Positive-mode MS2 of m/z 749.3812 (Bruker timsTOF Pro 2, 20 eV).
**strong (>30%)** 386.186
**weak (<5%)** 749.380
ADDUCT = [2M+Na]+
FORMULA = C19H26FN3O3
